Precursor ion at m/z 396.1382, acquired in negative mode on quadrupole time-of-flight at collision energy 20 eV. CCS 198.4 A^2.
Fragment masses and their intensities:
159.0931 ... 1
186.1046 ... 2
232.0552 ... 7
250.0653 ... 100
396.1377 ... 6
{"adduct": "[M-H]-", "formula": "C21H23N3O3S", "groups": "sulfonamide; benzene ring; pyrazole", "smiles": "CC(NS(=O)(=O)CCc1ccc2c(c1)CCO2)c1cccc(-n2cccn2)c1"}
